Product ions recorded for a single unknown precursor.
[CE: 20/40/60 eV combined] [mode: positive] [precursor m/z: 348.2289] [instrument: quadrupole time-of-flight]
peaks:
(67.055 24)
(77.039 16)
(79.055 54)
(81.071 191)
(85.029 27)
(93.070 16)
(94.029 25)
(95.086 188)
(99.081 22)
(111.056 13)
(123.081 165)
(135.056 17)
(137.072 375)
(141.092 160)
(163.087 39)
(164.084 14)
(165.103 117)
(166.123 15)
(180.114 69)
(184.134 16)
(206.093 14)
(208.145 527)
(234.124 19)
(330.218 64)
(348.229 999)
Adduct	[M+H]+
Formula	C19H29N3O3
Smiles	CCOc1cccc(N2CCN(C(=O)CCC3CCC(C)O3)CC2)n1
